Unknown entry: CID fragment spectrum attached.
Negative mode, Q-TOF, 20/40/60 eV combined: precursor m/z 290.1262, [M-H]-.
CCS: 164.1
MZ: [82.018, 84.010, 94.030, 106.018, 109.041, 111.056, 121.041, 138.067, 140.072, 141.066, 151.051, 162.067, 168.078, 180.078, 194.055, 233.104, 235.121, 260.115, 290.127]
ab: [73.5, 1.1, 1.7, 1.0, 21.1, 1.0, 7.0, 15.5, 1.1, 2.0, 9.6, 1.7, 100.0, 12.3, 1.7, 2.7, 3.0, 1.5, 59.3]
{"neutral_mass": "291.1331", "precursor_ion": "C13H16N5O3-", "fragments": "180.078 C8H10N3O2-; 168.078 C7H10N3O2-; 151.051 C7H7N2O2-; 138.067 C6H8N3O-; 121.041 C6H5N2O-; 109.041 C5H5N2O-", "formula": "C13H17N5O3", "rdbe": "8", "groups": "amide; pyrazole", "smiles": "C(=O)(Cc1ccn(C)n1)NC1COCC1Oc1cn[nH]c1"}
